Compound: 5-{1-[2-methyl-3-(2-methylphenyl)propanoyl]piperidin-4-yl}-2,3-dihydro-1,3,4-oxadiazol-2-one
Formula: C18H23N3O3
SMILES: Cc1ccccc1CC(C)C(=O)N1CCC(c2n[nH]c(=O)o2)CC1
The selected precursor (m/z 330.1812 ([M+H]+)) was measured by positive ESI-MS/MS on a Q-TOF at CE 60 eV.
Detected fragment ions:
77.0389 94
79.0547 94
103.0547 76
105.0701 999
112.0761 30
